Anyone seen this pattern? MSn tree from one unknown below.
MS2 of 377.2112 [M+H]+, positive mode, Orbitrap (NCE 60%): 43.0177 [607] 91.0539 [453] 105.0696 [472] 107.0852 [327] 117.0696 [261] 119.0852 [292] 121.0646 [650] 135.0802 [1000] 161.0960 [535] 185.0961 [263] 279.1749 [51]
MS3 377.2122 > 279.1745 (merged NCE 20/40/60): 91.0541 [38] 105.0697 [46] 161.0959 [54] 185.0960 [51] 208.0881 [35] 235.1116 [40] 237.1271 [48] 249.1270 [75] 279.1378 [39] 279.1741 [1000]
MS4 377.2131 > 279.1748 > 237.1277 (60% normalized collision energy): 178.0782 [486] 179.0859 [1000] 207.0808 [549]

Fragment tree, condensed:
C22H30FO4+ -(C2H7FO3)-> C20H23O+ -(C3H6)-> C17H17O+
1. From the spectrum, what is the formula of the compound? C22H29FO4
2. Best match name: fluorometholone
3. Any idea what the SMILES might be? CC(=O)C1(O)CCC2C3CC(C)C4=CC(=O)C=CC4(C)C3(F)C(O)CC21C
